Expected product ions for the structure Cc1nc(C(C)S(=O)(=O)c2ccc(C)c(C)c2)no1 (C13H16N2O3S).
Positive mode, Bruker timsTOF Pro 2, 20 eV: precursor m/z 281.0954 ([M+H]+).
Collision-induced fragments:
153.0378 999 C8H9OS+
281.0955 456 C13H17N2O3S+
111.0561 431 C5H7N2O+
171.0483 390 C8H11O2S+
175.1237 329
107.0863 228 C8H11+
133.1020 121
158.0969 100
69.0450 77 C3H5N2+
155.0342 54
160.0993 43
105.0703 26 C8H9+
91.0548 22 C7H7+
173.0439 20
